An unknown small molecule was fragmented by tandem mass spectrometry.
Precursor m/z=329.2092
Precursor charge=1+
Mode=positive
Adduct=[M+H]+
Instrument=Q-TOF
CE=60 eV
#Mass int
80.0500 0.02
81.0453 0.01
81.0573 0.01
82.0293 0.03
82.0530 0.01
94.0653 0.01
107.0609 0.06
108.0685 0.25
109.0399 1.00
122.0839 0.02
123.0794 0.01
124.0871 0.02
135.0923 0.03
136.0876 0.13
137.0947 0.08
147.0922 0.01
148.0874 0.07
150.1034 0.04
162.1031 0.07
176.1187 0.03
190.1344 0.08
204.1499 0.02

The [M+H]+ assignment implies a neutral mass of 329.2092 - 1.0073 = 328.2019 Da.
Elemental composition C17H24N6O (+2.3 ppm, RDBE 9), picked from 25 formulas within 10 ppm.
Candidate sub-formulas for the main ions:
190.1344 C11H16N3+, loss of C6H9N3O
162.1031 C9H12N3+, loss of C8H13N3O
148.0874 C8H10N3+, loss of C9H15N3O
136.0876 C7H10N3+, loss of C10H15N3O
109.0399 C5H5N2O+, loss of C12H20N4
108.0685 C6H8N2+, loss of C11H17N4O
107.0609 C6H7N2+, loss of C11H18N4O
Substructures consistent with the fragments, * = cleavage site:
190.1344 *C1CCN(c2cc(C)nc(C)n2)CC1
109.0399 *C(=O)c1cnn(C)c1
108.0685 *c1cc(C)nc(C)n1
107.0609 *c1cc(C)nc(C)n1
Structure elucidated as Cc1cc(N2CCC(CNC(=O)c3cnn(C)c3)CC2)nc(C)n1; its formula is C17H24N6O.
